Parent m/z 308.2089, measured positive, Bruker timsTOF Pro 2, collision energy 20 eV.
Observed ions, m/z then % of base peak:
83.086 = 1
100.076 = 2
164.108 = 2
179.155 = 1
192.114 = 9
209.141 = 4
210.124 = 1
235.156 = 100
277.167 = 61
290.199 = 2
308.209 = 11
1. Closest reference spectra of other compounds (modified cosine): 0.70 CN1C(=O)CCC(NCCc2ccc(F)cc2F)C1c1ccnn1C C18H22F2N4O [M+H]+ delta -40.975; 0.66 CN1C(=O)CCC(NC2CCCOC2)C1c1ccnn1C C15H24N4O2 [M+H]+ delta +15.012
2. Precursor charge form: [M+H]+
3. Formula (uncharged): C15H25N5O2
4. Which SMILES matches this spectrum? CNC(=O)CC(C)NC(=O)c1nnn(CC2CCCC2)c1C
5. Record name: 3-{[1-(cyclopentylmethyl)-5-methyl-1H-1,2,3-triazol-4-yl]formamido}-N-methylbutanamide
